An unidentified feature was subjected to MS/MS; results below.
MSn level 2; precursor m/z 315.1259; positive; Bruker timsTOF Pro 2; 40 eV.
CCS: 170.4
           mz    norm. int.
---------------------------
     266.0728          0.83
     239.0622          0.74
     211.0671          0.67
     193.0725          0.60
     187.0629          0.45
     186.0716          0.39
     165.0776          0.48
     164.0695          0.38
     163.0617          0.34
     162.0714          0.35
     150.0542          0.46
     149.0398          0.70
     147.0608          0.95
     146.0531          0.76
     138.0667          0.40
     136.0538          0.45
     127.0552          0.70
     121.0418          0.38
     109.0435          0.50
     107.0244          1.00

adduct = [M+H]+
formula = C16H15FN4O2
smiles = Cc1noc2ncnc(N3CC(O)CC3c3ccc(F)cc3)c12
